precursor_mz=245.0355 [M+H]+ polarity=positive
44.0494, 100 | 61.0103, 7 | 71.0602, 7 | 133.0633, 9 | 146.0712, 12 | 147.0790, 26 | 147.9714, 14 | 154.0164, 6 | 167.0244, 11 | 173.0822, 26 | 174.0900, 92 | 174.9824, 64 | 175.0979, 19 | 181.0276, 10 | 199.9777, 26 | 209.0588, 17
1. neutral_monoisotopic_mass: 244.0283
2. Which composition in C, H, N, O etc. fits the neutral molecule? C9H10Cl2N4
3. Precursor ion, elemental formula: C9H11Cl2N4+
4. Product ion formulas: 209.0588 C9H10ClN4+; 199.9777 C7H4Cl2N3+; 175.0979 C9H11N4+; 174.9824 C6H5Cl2N2+; 174.0900 C9H10N4+; 173.0822 C9H9N4+; 147.0790 C8H9N3+; 44.0494 C2H6N+
5. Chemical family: Benzene and substituted derivatives / Halobenzenes
6. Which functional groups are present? aniline nitrogen, guanidine, benzene ring, aryl chloride
7. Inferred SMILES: Nc1cc(Cl)c(NC2=NCCN2)c(Cl)c1
8. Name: apraclonidine
9. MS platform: Orbitrap ID-X
10. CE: 60% (normalized)
